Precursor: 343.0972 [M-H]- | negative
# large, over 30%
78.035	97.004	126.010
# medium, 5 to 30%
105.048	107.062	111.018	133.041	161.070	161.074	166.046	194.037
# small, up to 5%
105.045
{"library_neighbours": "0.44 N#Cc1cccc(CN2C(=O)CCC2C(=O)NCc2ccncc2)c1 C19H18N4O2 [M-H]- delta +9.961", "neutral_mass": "344.1040", "candidate_formulas": "C17H17ClN4O2 (+1.4 ppm), C12H18Cl2N8 (+3.9 ppm), C13H15F3N6S (+4.0 ppm), C23H14F2O (+9.3 ppm); 92 CHNOPSFCl formulas within 10 ppm", "formula": "C17H17ClN4O2", "smiles": "O=C(NCc1ccncc1)NC1CCN(c2ccc(Cl)cc2)C1=O", "instrument": "Bruker timsTOF Pro 2", "collision_energy": "40 eV", "ccs": "183.3"}
